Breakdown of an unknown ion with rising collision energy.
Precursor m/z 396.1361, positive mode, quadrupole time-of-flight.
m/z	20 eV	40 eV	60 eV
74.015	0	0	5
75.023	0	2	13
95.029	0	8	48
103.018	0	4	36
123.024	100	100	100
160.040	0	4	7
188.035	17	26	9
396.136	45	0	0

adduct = [M+H]+
fragments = 123.024 C7H4FO+; 103.018 C7H3O+; 95.029 C6H4F+; 75.023 C6H3+
formula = C21H18FN3O4
smiles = C1(=O)c2ccc(C(=O)N3CCN(C(=O)c4ccccc4F)CC3)cc2C(=O)N1C
